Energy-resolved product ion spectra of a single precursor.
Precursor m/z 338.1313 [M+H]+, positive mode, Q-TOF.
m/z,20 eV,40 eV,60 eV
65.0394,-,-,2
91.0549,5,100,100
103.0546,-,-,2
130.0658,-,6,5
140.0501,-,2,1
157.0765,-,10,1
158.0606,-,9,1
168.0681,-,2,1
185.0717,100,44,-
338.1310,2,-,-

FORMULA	C19H16FN3O2
SMILES	O=C(c1ccn(Cc2ccccc2)n1)N1CCOc2ccc(F)cc21
NAME	4-(1-benzyl-1H-pyrazole-3-carbonyl)-6-fluoro-3,4-dihydro-2H-1,4-benzoxazine
